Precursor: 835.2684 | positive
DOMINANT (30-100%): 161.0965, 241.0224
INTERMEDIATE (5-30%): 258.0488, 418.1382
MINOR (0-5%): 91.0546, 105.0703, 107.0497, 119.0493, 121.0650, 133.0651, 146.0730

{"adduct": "[2M+H]+", "neutral_mass": "417.1300", "formula": "C21H18F3N3O3", "fragments": "258.0488 C10H7F3N3O2+, 241.0224 C10H4F3N2O2+, 161.0965 C11H13O+, 119.0493 C8H7O+, 91.0546 C7H7+", "smiles": "COc1ccccc1C1(CNC(=O)c2cccc(-c3noc(C(F)(F)F)n3)c2)CC1", "instrument": "Bruker timsTOF Pro 2", "collision_energy": "60 eV", "ccs": "264.9"}
